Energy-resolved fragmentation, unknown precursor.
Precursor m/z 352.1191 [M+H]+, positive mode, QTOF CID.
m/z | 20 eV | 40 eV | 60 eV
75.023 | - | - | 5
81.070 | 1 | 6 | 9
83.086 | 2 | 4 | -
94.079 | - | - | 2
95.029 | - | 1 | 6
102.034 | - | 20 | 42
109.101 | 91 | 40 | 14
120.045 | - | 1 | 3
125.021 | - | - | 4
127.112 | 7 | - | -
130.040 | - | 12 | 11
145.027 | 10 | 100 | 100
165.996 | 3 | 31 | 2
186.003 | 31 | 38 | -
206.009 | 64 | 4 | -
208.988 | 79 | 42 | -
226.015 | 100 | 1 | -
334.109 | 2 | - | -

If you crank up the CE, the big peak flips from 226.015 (C7H7F3NO2S+) to 145.027 (C7H4F3+).
Q: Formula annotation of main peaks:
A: 226.015 C7H7F3NO2S+, 208.988 C7H4F3O2S+, 165.996 C7H4NO2S+, 145.027 C7H4F3+, 109.101 C8H13+
Q: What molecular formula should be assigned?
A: C15H20F3NO3S
Q: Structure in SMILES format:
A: O=S(=O)(NC1CCCCCC1CO)c1ccccc1C(F)(F)F
